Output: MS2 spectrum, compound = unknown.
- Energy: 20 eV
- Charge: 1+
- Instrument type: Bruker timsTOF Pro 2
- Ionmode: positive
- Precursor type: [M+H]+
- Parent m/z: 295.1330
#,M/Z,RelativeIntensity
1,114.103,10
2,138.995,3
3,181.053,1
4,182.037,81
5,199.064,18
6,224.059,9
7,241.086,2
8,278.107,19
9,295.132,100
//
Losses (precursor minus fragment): H3N (ammonia) to 278.107. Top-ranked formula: C14H19ClN4O. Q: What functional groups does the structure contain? amide, guanidine, benzene ring, aryl chloride. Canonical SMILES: NC(=NCCNC(=O)c1ccc(Cl)cc1)NCC1CC1.
